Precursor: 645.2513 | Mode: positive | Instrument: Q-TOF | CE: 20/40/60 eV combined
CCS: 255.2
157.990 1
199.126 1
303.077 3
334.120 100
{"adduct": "[2M+Na]+", "formula": "C14H21N3O3S", "smiles": "CNS(=O)(=O)CC(=O)N1CC(CN)C(c2ccccc2)C1", "name": "2-[(3R,4R)-3-(aminomethyl)-4-phenylpyrrolidin-1-yl]-N-methyl-2-oxoethane-1-sulfonamide"}
